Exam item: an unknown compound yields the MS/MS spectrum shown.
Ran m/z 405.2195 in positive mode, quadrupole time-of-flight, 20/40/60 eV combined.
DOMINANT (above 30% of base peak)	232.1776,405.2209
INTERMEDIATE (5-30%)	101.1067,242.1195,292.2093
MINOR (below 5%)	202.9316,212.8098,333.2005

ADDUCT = [M+Na]+
FORMULA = C18H28F2N6O
SMILES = CN1C2CCC1CC(N1CCN(C(=O)Nc3ccn(CC(F)F)n3)CC1)C2
